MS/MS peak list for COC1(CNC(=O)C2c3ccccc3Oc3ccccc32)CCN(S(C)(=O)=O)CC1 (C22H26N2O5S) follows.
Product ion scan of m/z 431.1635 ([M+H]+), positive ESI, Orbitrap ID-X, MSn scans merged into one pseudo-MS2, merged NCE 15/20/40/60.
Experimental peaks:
94.0649 5 C6H8N+
96.0806 9 C6H10N+
152.0619 22 C12H8+
174.0583 13 C7H12NO2S+
181.0647 100 C13H9O+
292.1333 4 C19H18NO2+
399.1368 52 C21H23N2O4S+
